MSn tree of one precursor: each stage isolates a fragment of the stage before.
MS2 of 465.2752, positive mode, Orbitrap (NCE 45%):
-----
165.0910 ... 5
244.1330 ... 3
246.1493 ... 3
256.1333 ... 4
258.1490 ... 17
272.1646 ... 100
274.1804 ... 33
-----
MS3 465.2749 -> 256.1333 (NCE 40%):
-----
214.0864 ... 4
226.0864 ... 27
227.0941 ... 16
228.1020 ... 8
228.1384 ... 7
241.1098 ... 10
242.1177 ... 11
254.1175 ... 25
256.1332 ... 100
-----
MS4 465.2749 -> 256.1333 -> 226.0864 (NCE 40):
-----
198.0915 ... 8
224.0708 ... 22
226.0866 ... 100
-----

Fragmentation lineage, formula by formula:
C28H37N2O4+ -(C12H19NO2)-> C16H18NO2+ -(C2H6)-> C14H12NO2+
{"adduct": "[M+H]+", "formula": "C28H36N2O4", "class": "Emetine alkaloids", "np_class": "Alkaloids; Tyrosine alkaloids", "smiles": "CCC1CN2CCc3cc(OC)c(OC)cc3C2CC1CC1=NCCc2cc(O)c(OC)cc21", "name": "Psychotrine", "reported_from": "Alangium salviifolium, Alangium lamarckii, among others"}
